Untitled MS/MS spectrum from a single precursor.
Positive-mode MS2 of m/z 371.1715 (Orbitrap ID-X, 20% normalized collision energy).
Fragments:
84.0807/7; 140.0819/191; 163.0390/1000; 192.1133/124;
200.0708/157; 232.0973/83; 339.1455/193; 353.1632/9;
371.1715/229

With [M+H]+ as the ion type, we get M = 371.1715 - 1.0073 = 370.1642.
Only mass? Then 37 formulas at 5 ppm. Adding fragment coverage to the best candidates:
C10H24FN8O4P 0.0 ppm, 92%
C19H22N4O4 +0.3 ppm, 100%
C12H22N10O2S -1.5 ppm, 100%
C13H23N8O3P +3.1 ppm, 100%
Result: C19H22N4O4 (+0.3 ppm, RDBE 11). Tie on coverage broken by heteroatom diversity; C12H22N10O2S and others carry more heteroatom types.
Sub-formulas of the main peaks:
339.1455 C18H19N4O3+, loss of methanol (CH4O)
200.0708 C12H10NO2+, loss of C7H13N3O2
192.1133 C10H14N3O+, loss of C9H9NO3
163.0390 C9H7O3+, loss of C10H16N4O
140.0819 C6H10N3O+, loss of C13H13NO3
Final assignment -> methyl 2-(3-{[6-(dimethylamino)pyridazin-3-yl]oxy}pyrrolidine-1-carbonyl)benzoate, C19H22N4O4, COC(=O)c1ccccc1C(=O)N1CCC(Oc2ccc(N(C)C)nn2)C1
